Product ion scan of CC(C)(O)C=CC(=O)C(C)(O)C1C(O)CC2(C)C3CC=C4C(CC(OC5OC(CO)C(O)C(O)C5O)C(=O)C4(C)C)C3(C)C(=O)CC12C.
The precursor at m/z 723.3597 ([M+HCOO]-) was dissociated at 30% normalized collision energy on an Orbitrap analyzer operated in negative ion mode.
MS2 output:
+++ (> 30 %)	59.013 [C2H3O2-] 71.013 [C3H3O2-] 87.008 [C3H3O3-] 89.024 [C3H5O3-] 101.024 [C4H5O3-] 113.024 [C5H5O3-] 119.035 [C4H7O4-] 161.045 [C6H9O5-] 413.232 [C25H33O5-]
++ (5–30 %)	73.029 [C3H5O2-] 99.009 [C4H3O3-] 111.008 [C5H3O3-] 129.019 [C5H5O4-] 153.092 [C9H13O2-] 159.030 [C6H7O5-] 165.092 [C10H13O2-] 179.055 [C6H11O6-] 191.107 [C12H15O2-] 343.189 [C21H27O4-] 505.243 [C27H37O9-]
